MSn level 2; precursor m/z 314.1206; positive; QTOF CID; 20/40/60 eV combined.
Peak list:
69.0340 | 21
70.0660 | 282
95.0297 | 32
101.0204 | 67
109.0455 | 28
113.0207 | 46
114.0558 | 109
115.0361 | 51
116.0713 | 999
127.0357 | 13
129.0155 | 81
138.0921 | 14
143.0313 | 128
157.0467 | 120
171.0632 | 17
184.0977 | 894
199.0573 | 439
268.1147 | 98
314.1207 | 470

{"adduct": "[M+H]+", "formula": "C15H17F2NO4", "smiles": "c1(OCCCC(=O)N2CCCC2C(=O)O)ccc(F)cc1F"}
